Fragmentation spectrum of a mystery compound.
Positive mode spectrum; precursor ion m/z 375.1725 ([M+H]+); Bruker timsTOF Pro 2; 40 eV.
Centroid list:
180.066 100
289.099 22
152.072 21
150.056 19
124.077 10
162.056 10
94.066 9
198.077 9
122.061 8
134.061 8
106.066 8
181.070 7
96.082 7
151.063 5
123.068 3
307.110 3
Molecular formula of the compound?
C20H23FN2O4
Give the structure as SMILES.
O=C(Nc1ccc(OC2CCCC2)c(F)c1)c1coc(C2CCOCC2)n1
